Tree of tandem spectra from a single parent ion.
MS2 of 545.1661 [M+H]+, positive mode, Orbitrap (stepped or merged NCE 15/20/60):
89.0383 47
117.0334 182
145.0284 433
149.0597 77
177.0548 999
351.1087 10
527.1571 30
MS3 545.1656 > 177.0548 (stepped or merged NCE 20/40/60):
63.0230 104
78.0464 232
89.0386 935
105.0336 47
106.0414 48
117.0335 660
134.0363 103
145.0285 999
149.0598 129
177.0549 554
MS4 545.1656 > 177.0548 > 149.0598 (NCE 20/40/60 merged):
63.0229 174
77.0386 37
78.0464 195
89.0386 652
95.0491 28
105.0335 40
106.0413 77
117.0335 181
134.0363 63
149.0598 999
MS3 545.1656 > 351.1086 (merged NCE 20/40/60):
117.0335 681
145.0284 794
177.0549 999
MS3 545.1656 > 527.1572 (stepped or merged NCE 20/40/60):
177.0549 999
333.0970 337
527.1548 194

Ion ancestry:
C27H29O12+ -(C17H20O9)-> C10H9O3+ -(CO)-> C9H9O2+
C27H29O12+ -(C10H10O4)-> C17H19O8+
C27H29O12+ -(H2O)-> C27H27O11+
Question: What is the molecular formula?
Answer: C27H28O12
Question: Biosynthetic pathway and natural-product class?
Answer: Shikimates and Phenylpropanoids / Phenylpropanoids (C6-C3) / Cinnamic acids and derivatives
Question: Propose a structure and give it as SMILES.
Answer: COc1cc(C=CC(=O)OC2CC(O)(C(=O)O)CC(O)C2OC(=O)C=Cc2ccc(O)c(OC)c2)ccc1O
Question: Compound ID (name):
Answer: 4,5-Diferuloylquinic acid
Question: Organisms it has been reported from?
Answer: Artemisia annua
